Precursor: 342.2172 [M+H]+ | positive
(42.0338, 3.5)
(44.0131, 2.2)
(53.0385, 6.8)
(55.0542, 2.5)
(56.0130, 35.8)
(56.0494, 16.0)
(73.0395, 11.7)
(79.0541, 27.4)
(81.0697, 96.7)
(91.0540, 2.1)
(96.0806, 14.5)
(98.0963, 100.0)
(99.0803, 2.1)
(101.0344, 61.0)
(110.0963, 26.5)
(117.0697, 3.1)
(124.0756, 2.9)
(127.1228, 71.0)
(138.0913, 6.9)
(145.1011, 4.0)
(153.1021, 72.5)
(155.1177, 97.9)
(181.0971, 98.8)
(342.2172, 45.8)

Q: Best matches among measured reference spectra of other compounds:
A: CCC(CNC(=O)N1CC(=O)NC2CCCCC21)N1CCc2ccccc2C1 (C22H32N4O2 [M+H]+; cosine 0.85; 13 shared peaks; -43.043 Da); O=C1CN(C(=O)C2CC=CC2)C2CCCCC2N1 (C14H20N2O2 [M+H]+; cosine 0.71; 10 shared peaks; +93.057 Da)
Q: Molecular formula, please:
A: C20H27N3O2
Q: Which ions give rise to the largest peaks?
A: 181.0971 C9H13N2O2+; 155.1177 C8H15N2O+; 153.1021 C8H13N2O+; 127.1228 C7H15N2+; 101.0344 C3H5N2O2+; 98.0963 C6H12N+; 81.0697 C6H9+; 56.0130 C2H2NO+
Q: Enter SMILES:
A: C12CCCCC1N(C(=O)NCC1(C)Cc3ccccc3C1)CC(=O)N2
Q: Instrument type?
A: Orbitrap ID-X, MSn scans merged into one pseudo-MS2
Q: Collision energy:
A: stepped or merged NCE 20/30/40/60
